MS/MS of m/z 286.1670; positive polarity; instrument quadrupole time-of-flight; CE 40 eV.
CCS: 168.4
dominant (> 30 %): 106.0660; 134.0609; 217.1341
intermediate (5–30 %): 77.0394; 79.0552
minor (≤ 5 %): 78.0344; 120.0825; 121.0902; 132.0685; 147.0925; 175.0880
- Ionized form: [M+H]+
- What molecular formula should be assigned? C15H19N5O
- Report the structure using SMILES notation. CCc1cncc(C(=O)N2CCCC2Cn2ccnn2)c1
